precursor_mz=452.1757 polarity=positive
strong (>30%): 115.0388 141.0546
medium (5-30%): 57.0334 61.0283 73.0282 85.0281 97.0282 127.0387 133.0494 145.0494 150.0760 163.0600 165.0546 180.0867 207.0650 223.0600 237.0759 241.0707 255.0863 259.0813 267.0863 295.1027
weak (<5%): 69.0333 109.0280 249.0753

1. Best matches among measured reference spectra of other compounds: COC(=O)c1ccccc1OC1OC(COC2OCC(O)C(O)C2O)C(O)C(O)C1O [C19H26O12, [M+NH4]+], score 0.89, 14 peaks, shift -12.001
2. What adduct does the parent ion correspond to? [M+NH4]+
3. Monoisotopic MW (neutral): 434.1424
4. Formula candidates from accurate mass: C18H26O12 (-1.3 ppm), C15H18N10O6 (+1.8 ppm), C20H21ClF2N6O (-3.4 ppm); 119 CHNOPSFCl formulas within 5 ppm
5. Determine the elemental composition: C18H26O12
6. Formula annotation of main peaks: 237.0759 C12H13O5+; 145.0494 C6H9O4+; 141.0546 C7H9O3+; 133.0494 C5H9O4+; 127.0387 C6H7O3+; 115.0388 C5H7O3+; 97.0282 C5H5O2+; 73.0282 C3H5O2+
7. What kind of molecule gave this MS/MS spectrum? Organic oxygen compounds > Organooxygen compounds > Carbohydrates and carbohydrate conjugates
8. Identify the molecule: 2-(4-Hydroxy-3-methoxyphenoxy)-6-[(3,4,5-trihydroxyoxan-2-yl)oxymethyl]oxane-3,4,5-triol
9. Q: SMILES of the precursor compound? COc1cc(OC2OC(COC3OCC(O)C(O)C3O)C(O)C(O)C2O)ccc1O
10. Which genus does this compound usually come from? Atractylodes
11. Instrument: Orbitrap ID-X
12. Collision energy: NCE 20
